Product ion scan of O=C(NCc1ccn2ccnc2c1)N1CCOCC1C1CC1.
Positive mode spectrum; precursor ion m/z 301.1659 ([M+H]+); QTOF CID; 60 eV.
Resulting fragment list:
    m/z (Th)  rel_int (%)   assignment
--------------------------------------
    132.0686          100      C8H8N2+
    174.0666           29     C9H8N3O+
    131.0607           10      C8H7N2+
    118.0529            3      C7H6N2+
    146.0717            3      C8H8N3+
